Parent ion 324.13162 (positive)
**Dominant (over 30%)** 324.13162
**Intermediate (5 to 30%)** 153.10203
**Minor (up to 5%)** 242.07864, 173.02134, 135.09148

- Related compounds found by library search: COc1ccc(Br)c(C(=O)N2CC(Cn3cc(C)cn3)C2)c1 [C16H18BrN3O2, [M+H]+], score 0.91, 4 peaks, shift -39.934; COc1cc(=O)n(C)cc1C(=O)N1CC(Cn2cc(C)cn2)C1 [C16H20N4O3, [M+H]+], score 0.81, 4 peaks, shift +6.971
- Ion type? [M+H]+
- Formulas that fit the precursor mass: C16H16F3N3O (-0.6 ppm), C12H23FN3O2PS (+3.3 ppm), C13H26ClN3S2 (-4.1 ppm), C13H17N5O5 (+4.3 ppm); 20 CHNOPSFCl formulas within 5 ppm
- Determine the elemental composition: C16H16F3N3O
- Assign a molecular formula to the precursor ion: C16H17F3N3O+
- What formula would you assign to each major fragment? 242.07864 C12H11F3NO+
- Which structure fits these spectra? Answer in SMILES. Cc1cnn(CC2CN(C(=O)c3ccccc3C(F)(F)F)C2)c1
- Instrument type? Orbitrap ID-X
- Collision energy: 20% (normalized)
